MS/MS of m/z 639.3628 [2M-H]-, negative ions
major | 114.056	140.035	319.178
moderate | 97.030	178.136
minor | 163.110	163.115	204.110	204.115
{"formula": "C16H24N4O3", "smiles": "Cn1cc(NC(=O)NC2CC(C(=O)O)C2)c(C2CCCCC2)n1", "name": "3-{[(3-cyclohexyl-1-methyl-1H-pyrazol-4-yl)carbamoyl]amino}cyclobutane-1-carboxylic acid", "instrument": "Bruker timsTOF Pro 2", "collision_energy": "60 eV", "ccs": "254.8"}
